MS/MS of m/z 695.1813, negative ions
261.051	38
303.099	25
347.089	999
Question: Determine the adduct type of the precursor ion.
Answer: [2M-H]-
Question: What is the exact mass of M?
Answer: 348.0955
Question: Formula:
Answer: C14H18F2N2O4S
Question: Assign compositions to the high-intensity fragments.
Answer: 261.051 C10H11F2N2O2S-
Question: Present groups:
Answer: carboxylic acid; tertiary amine; sulfonamide; benzene ring; piperazine; aryl fluoride
Question: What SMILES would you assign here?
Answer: O=C(O)CCCN1CCN(S(=O)(=O)c2cc(F)ccc2F)CC1
Question: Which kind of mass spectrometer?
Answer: Bruker timsTOF Pro 2
Question: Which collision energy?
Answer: 40 eV
Question: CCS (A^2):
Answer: 231.1
